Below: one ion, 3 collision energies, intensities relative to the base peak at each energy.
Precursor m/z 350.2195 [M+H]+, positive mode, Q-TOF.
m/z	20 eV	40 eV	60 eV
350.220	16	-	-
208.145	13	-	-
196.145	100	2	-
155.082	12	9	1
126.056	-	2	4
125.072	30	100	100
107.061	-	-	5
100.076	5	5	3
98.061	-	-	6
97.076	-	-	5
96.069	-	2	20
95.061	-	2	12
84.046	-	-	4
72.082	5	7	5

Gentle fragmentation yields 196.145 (C10H18N3O+) as the main ion, while stronger fragmentation makes 125.072 (C6H9N2O+) the main ion.
- Which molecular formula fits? C17H27N5O3
- Translate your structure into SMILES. CCN1CCOC(CNCc2cc(COC)on2)C1c1ccnn1C
